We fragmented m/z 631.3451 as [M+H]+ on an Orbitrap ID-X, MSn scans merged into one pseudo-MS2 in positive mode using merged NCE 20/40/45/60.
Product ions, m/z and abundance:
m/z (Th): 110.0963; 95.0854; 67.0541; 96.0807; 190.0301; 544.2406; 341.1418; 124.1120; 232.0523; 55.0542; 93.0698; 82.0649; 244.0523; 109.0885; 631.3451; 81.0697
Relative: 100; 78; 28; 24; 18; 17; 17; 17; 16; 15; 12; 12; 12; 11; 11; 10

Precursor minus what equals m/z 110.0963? C25H36FN5O4S
Provide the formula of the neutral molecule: C32H47FN6O4S
Rings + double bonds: 12
Annotated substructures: amide, tertiary amine, sulfonamide, benzene ring, piperidine, pyrimidine, aryl fluoride
Connectivity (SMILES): CCN(C(=O)c1cc(F)ccc1Oc1cncnc1N1CC2(CCN(CC3CCC(NS(=O)(=O)CC)CC3)CC2)C1)C(C)C
